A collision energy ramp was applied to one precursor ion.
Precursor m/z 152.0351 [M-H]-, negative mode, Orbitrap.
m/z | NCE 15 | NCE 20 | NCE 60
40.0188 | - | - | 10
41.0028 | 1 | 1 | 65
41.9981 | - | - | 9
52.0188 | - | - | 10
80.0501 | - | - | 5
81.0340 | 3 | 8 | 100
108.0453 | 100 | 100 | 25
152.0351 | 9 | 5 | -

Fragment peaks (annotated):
108.0453 C6H6NO-, 40.0188 C2H2N-
MolecularFormula:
C7H7NO3
Structure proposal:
O=C(O)c1ocnc1C1CC1
